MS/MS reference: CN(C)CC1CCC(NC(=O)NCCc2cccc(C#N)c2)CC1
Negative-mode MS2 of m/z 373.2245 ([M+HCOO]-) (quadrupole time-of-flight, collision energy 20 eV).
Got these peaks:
116.0503 ... 15 <C8H6N->
131.0591 ... 13
198.1607 ... 82 <C10H20N3O->
373.2250 ... 100
